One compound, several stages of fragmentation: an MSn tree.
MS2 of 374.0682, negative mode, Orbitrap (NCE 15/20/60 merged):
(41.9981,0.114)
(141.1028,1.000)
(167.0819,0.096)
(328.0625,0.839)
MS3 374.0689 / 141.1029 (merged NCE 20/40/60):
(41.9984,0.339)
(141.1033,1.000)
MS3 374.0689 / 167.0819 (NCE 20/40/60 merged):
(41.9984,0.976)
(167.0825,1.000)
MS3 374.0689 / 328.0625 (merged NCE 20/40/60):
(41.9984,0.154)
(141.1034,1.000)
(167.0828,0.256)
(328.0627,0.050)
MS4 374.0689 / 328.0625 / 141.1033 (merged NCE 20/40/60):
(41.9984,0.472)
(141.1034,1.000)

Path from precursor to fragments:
C15H18Cl2N3O4-, minus C8H5Cl2NO3 gives C7H13N2O-
C15H18Cl2N3O4-, minus C7H7Cl2NO2 gives C8H11N2O2-
C15H18Cl2N3O4-, minus CH2O2 gives C14H16Cl2N3O2-, minus C7H3Cl2NO gives C7H13N2O-
Adduct: [M+HCOO]-
Formula: C14H17Cl2N3O2
Smiles: O=C(NNC(=O)C1CCCCC1)Nc1ccc(Cl)c(Cl)c1
Name: 2-(cyclohexylcarbonyl)-N-(3,4-dichlorophenyl)hydrazinecarboxamide
